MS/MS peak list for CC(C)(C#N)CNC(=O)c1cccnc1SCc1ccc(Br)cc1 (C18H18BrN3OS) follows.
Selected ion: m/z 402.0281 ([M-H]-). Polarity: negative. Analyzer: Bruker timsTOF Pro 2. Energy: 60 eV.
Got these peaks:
m/e	height
218.0465	29
218.0421	40
198.0371	55
110.0081	31
81.0458	243
78.9192	999
Ion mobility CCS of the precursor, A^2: 192.6
